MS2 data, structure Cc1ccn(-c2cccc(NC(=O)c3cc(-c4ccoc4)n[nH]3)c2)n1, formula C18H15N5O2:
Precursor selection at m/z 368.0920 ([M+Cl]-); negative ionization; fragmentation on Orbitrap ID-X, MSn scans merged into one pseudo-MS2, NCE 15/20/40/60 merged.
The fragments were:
peak_mz:
40.0191 41.9983 64.0191 65.0143 92.0140 105.0458 133.0407 157.0406 196.0879 248.0828 332.1153
INTENSITY:
8 12 6 6 36 7 37 5 6 2 100
